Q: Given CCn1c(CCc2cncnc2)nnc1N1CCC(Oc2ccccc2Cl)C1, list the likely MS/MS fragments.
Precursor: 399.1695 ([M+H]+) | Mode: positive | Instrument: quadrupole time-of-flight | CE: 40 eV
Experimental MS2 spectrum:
strong (>30%): 231.1358
medium (5-30%): 271.1668 399.1700 243.1356 203.1052
weak (<5%): 202.1089 179.1294 150.0903
CCS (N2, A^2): 189.3
